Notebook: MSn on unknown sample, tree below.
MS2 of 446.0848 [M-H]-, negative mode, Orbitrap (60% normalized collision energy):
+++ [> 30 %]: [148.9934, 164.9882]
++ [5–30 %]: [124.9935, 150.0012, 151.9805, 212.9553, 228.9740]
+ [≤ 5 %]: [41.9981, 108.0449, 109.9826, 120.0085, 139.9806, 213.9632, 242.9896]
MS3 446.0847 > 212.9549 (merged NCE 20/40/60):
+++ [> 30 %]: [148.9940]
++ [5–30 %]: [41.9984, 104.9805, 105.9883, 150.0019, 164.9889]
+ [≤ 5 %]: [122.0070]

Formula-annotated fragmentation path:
C20H20N3O5S2- -(C13H17N2O2)-> C7H3NO3S2-
FORMULA: C20H21N3O5S2
SMILES: COc1cccc(NC(=O)C2CCN(S(=O)(=O)c3ccc4[nH]c(=O)sc4c3)CC2)c1
